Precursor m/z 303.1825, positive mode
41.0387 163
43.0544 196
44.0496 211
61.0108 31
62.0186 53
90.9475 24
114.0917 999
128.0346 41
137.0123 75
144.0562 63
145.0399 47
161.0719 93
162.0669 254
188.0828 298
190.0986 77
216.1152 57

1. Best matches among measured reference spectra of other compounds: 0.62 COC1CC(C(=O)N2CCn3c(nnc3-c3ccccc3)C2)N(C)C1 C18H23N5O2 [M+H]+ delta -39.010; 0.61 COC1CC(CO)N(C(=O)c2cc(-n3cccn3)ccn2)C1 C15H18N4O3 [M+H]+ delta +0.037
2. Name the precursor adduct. [M+H]+
3. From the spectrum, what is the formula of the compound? C16H22N4O2
4. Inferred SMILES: CCn1c(=O)c(NCCNC(=O)C(C)C)nc2ccccc21
5. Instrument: Orbitrap ID-X
6. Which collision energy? NCE 60%
